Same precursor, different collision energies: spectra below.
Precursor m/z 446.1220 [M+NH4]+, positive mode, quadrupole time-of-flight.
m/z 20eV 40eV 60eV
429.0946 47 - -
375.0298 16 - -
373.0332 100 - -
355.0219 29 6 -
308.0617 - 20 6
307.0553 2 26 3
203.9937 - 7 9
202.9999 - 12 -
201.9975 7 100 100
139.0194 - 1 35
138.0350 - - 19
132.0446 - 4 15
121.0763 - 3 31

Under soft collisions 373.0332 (C14H14FN2O5S2+) leads; under hard collisions 201.9975 (C7H5FNO3S+) leads.
{"formula": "C18H21FN2O5S2", "smiles": "CC(C)(C)S(=O)(=O)Cc1cccc(NC(=O)c2ccc(S(N)(=O)=O)c(F)c2)c1"}
